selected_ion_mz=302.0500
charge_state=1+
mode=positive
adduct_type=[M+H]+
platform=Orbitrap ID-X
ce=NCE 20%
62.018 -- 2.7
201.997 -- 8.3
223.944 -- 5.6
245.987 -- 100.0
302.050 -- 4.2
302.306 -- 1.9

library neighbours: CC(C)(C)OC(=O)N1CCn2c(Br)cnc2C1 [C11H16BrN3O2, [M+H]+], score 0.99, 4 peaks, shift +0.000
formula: C11H16BrN3O2
fragments: 245.987 C7H9BrN3O2+, 201.997 C6H9BrN3+
smiles: CC(C)(C)OC(=O)N1CCn2cnc(Br)c2C1
